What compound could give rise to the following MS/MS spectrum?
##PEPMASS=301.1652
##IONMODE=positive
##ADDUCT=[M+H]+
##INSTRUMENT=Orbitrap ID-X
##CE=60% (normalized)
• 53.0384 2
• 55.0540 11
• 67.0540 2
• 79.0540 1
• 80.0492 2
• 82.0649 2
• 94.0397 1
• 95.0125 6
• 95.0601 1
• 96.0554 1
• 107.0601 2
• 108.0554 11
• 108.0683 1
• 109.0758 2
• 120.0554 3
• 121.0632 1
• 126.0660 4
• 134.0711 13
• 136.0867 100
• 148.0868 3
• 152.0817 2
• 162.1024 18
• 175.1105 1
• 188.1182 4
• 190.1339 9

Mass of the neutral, [M+H]+ basis: 301.1652 - 1.0073 = 300.1579 Da
Against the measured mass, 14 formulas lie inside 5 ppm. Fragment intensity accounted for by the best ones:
C11H21ClN8 +0.5 ppm, 92%
C16H20N4O2 -2.3 ppm, 100%
C9H17FN10O +2.8 ppm, 90%
C9H20N10S -4.6 ppm, 87%
best_formula=C16H20N4O2 ppm_error=-2.3 rdbe=9
So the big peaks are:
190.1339 C11H16N3+, loss of C5H5NO2
162.1024 C9H12N3+, loss of C7H9NO2
136.0867 C7H10N3+, loss of C9H11NO2
134.0711 C7H8N3+, loss of C9H13NO2
108.0554 C5H6N3+, loss of C11H15NO2
95.0125 C5H3O2+, loss of C11H18N4
55.0540 C4H7+, loss of C12H14N4O2
Formula C16H20N4O2 - structure O=C(NC1CCN(c2cc(C3CC3)[nH]n2)CC1)c1ccco1.
